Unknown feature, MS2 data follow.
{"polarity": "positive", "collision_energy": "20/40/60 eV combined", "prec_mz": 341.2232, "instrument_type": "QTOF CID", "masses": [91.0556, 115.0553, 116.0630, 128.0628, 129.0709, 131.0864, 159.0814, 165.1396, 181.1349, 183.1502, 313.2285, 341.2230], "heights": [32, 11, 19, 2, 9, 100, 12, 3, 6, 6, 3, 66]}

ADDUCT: [M+H]+
FORMULA: C21H28N2O2
SMILES: C1CCCN1C(=O)C1CCN(C(=O)C2(c3cccc(C)c3)CC2)CC1
